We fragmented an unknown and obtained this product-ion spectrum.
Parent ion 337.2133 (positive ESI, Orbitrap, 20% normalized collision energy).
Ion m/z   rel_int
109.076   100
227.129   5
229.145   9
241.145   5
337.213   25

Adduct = [M+H]+
Formula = C19H24N6
Name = 1-[(1,5-dimethyl-1H-pyrazol-4-yl)methyl]-4-(4-phenyl-4H-1,2,4-triazol-3-yl)piperidine
Smiles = Cc1c(CN2CCC(c3nncn3-c3ccccc3)CC2)cnn1C
